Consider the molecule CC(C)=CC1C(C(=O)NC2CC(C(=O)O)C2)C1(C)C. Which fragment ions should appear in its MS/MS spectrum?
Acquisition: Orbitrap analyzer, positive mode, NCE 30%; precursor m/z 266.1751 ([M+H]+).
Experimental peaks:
69.070 100 C5H9+
123.117 92 C9H15+
124.039 91 C6H6NO2+
151.112 27 C10H15O+
81.070 23 C6H9+
142.050 17 C6H8NO3+
83.085 10 C6H11+
57.070 10 C4H9+
